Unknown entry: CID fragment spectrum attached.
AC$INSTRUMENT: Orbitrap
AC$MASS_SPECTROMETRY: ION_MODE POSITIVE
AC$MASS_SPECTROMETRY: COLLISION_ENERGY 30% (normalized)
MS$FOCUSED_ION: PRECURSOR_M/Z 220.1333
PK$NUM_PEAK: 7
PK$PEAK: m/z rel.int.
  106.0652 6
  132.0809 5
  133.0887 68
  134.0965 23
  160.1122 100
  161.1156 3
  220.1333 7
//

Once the [M+H]+ adduct is accounted for, M = 220.1333 - 1.0073 = 219.1260 Da.
Got 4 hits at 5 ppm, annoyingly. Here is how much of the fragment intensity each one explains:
C13H17NO2 +0.4 ppm, 99%
C6H17N7S -2.7 ppm, 0%
C8H18ClN5 +4.3 ppm, 0%
C10H18FNO3 -4.8 ppm, 0%
m/z 160.1122 cannot arise from C6H17N7S, but from C13H17NO2 it is readily C11H14N+.
We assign C13H17NO2, which fits the MS/MS peaks best (+0.4 ppm; RDBE = 6).
Interpretation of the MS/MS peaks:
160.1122 C11H14N+, loss of acetic acid (C2H4O2)
134.0965 C9H12N+, loss of C4H6O2
133.0887 C9H11N+, loss of C4H7O2
132.0809 C9H10N+, loss of C4H8O2
106.0652 C7H8N+, loss of C6H10O2
Substructures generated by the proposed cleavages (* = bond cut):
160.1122 *C(C)N1CCCc2ccccc21
134.0965 *N1CCCc2ccccc21
133.0887 *N1CCCc2ccccc21
132.0809 *N1CCCc2ccccc21
Which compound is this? 3-(1,2,3,4-tetrahydroquinolin-1-yl)butanoic acid, C13H17NO2, SMILES CC(CC(=O)O)N1CCCc2ccccc21.
